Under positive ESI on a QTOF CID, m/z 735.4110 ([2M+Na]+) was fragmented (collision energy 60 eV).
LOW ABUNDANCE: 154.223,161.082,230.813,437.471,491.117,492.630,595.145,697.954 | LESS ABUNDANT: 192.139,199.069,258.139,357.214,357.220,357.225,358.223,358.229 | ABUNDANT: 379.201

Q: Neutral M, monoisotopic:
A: 356.2100
Q: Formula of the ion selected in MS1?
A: C42H56N4NaO6+
Q: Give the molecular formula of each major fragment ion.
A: 192.139 C12H18NO+
Q: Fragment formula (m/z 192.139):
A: C12H18NO+
Q: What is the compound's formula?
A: C21H28N2O3
Q: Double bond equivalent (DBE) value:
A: 9
Q: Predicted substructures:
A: amide; methoxy; benzene ring; pyrrolidine
Q: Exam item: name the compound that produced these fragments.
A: 2-(3,5-diethyl-1,2-oxazol-4-yl)-1-{2-[(2-methoxyphenyl)methyl]pyrrolidin-1-yl}ethan-1-one
Q: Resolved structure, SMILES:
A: CCc1noc(CC)c1CC(=O)N1CCCC1Cc1ccccc1OC
